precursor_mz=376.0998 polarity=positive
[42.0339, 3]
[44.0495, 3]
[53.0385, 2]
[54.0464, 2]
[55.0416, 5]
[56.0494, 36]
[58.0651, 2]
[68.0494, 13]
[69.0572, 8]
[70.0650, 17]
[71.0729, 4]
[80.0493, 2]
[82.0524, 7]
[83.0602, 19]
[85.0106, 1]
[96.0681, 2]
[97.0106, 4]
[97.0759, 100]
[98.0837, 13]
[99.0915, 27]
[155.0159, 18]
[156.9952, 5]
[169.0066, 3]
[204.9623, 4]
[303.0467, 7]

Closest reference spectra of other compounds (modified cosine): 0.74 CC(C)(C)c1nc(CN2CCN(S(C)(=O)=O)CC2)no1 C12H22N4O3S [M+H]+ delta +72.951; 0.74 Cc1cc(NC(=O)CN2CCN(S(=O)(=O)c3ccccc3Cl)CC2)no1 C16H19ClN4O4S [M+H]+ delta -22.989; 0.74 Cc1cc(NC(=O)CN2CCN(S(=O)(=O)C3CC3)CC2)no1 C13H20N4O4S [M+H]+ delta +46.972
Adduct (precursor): [M+H]+
Neutral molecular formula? C14H21N3O5S2
Major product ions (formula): 99.0915 C5H11N2+; 98.0837 C5H10N2+; 97.0759 C5H9N2+; 83.0602 C4H7N2+; 70.0650 C4H8N+; 69.0572 C4H7N+; 68.0494 C4H6N+; 56.0494 C3H6N+
What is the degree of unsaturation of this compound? 6
Q: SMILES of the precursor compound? CCNC(=O)CN1CCN(S(=O)(=O)c2cc(C(=O)O)sc2C)CC1
Instrument: Orbitrap ID-X
Collision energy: NCE 60
